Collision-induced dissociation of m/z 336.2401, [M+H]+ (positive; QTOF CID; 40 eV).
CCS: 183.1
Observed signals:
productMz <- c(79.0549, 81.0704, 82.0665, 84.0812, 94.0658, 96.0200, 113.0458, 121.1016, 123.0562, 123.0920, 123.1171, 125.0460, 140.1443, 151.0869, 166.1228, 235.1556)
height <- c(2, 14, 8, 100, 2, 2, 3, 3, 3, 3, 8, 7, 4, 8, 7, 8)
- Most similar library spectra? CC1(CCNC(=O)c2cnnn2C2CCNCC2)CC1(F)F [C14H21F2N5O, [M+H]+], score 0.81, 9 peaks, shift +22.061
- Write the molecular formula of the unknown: C17H29N5O2
- For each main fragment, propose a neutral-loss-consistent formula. 235.1556 C12H19N4O+; 166.1228 C10H16NO+; 140.1443 C9H18N+; 125.0460 C4H5N4O+; 123.1171 C9H15+; 84.0812 C5H10N+; 82.0665 C5H8N+; 81.0704 C6H9+
- Annotation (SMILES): n1ncc(C(=O)NCCCC2CCCCC2O)n1C1CCNCC1
- Compound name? N-[3-(2-hydroxycyclohexyl)propyl]-1-(piperidin-4-yl)-1H-1,2,3-triazole-5-carboxamide
